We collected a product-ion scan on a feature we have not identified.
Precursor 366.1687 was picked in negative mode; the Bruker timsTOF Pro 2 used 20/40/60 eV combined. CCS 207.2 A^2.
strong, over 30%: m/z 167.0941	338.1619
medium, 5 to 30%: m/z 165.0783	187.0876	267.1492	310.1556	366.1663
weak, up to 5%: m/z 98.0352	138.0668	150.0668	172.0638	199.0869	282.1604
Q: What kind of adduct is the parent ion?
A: [M-H]-
Q: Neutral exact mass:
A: 367.1757
Q: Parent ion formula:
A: C18H20N7O2-
Q: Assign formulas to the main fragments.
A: 167.0941 C7H11N4O-; 165.0783 C7H9N4O-
Q: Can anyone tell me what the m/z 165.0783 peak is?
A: C7H9N4O-
Q: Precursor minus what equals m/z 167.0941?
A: C11H9N3O
Q: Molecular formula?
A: C18H21N7O2
Q: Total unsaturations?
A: 12
Q: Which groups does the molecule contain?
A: amide; benzene ring; piperidine
Q: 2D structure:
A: CCc1ccccc1-n1cc(C(=O)N2CCCC(c3nc(=O)[nH][nH]3)C2)nn1
